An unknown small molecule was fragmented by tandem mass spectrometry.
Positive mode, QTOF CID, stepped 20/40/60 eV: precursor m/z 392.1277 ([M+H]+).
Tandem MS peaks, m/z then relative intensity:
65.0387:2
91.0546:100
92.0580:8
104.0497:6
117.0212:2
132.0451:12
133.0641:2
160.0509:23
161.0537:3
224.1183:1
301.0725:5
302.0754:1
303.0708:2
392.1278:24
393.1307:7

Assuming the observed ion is [M+H]+, M is 392.1277 - 1.0073 = 391.1204 Da.
Elemental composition C21H18ClN5O (+1.1 ppm, RDBE 15), picked from 135 formulas within 10 ppm.
Assign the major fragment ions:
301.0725 C14H12ClN5O+, loss of C7H7
160.0509 C8H6N3O+, loss of C13H13ClN2
104.0497 C7H6N+, loss of C14H13ClN4O
91.0546 C7H7+, loss of C14H12ClN5O; benzyl/tropylium
These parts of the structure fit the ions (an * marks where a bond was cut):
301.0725 *Nc1ccc(NC(=O)c2ccc3c(c2)nnn3C)cc1Cl
160.0509 *C(=O)c1ccc2c(c1)nnn2C
104.0497 *NCc1ccccc1
91.0546 *Cc1ccccc1
What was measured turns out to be Cn1nnc2cc(C(=O)Nc3ccc(NCc4ccccc4)c(Cl)c3)ccc21, i.e. C21H18ClN5O.
